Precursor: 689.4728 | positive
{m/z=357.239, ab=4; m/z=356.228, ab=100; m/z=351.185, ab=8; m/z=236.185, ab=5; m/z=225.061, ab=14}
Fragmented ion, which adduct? [2M+Na]+. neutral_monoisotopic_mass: 333.2416. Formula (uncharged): C19H31N3O2. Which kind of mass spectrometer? Bruker timsTOF Pro 2. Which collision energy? 60 eV. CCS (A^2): 264.6.
